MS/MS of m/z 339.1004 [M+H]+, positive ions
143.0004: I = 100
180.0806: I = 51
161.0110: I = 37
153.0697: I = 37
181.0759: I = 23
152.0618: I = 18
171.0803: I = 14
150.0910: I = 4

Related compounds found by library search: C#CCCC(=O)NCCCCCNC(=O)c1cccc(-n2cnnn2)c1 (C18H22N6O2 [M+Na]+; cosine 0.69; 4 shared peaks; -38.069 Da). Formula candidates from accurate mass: C12H22ClF3O3S (+0.3 ppm), C18H15ClN4O (-0.9 ppm), C10H19ClN6O3S (+1.0 ppm), C11H14F4N6S (-1.6 ppm); 47 CHNOPSFCl formulas within 5 ppm. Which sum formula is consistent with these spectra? C18H15ClN4O. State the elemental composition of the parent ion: C18H16ClN4O+. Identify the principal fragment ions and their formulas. 180.0806 C13H10N+, 153.0697 C12H9+, 143.0004 C5H4ClN2O+. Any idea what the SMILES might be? Cn1cc(Cl)c(C(=O)NN=Cc2ccc3c4c(cccc24)CC3)n1. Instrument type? Orbitrap ID-X. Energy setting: NCE 60.
